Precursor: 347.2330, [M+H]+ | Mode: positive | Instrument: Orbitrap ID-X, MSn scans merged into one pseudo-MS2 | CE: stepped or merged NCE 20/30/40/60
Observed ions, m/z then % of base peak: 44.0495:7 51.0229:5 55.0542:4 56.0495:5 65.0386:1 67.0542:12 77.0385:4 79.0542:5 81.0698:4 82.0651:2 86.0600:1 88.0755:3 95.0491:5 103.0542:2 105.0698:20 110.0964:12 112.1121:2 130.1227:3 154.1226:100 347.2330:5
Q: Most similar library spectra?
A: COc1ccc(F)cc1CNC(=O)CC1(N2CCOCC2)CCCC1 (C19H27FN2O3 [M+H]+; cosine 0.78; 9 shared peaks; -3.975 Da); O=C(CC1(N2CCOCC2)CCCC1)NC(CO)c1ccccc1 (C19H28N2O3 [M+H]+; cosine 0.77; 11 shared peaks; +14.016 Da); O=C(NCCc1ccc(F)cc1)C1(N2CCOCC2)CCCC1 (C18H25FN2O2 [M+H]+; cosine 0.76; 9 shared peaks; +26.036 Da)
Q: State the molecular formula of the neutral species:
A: C20H30N2O3
Q: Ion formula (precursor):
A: C20H31N2O3+
Q: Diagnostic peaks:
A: 77.0385 = phenyl
Q: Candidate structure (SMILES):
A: COCc1cccc(CNC(=O)CC2(N3CCOCC3)CCCC2)c1
